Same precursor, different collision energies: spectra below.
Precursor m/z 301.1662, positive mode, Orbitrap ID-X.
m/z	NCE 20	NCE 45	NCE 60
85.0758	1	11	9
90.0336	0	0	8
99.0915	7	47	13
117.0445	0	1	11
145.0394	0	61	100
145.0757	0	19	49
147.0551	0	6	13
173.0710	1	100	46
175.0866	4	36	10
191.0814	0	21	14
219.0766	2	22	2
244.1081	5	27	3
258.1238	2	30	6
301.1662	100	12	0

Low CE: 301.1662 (C16H21N4O2+) most intense. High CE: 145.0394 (C8H5N2O+) most intense.
Adduct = [M+H]+
Fragments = 258.1238 C14H16N3O2+, 244.1081 C13H14N3O2+, 175.0866 C10H11N2O+, 173.0710 C10H9N2O+, 147.0551 C8H7N2O+, 145.0757 C9H9N2+, 145.0394 C8H5N2O+, 117.0445 C7H5N2+
Formula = C16H20N4O2
Smiles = N1(C(=O)c2nc3ccccc3n(CC)c2=O)CCN(C)CC1
Name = 1-ETHYL-3-(4-METHYLPIPERAZINE-1-CARBONYL)-1,2-DIHYDROQUINOXALIN-2-ONE
